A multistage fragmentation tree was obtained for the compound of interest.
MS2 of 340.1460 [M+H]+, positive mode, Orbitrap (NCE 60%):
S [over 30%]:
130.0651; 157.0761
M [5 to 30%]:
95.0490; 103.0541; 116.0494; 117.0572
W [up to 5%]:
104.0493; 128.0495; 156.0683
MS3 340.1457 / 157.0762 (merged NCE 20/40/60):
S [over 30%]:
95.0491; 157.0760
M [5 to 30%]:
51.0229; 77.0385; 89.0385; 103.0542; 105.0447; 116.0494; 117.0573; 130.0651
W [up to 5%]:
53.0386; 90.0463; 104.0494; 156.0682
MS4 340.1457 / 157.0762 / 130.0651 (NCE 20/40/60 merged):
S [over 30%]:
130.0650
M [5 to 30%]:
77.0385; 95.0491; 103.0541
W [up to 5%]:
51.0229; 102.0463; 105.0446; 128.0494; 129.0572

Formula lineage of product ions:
C19H19FN3O2+, minus C9H10FNO2 gives C10H9N2+, minus CHN gives C9H8N+
Composition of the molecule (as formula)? C19H18FN3O2. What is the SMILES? COc1cccc(C(=O)N(C)Cc2ccn(-c3ccccc3)n2)c1F.
